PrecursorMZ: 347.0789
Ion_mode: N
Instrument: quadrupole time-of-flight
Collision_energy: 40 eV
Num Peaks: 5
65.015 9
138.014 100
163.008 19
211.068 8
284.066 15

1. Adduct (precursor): [M-H]-
2. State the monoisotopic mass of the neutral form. 348.0856
3. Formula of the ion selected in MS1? C16H13F2N4OS-
4. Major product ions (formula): 284.066 C15H11FN3S-; 163.008 C6H3N4S-; 138.014 C5H4N3S-
5. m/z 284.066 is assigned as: C15H11FN3S-
6. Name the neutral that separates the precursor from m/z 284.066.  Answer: CH2FNO
7. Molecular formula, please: C16H14F2N4OS
8. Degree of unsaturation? 11
9. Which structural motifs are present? nitrile, urea, benzene ring, aryl fluoride
10. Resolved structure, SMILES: Cc1nsc(NC(=O)NC2(c3c(F)cccc3F)CCC2)c1C#N
11. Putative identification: 1-(4-cyano-3-methyl-1,2-thiazol-5-yl)-3-[1-(2,6-difluorophenyl)cyclobutyl]urea
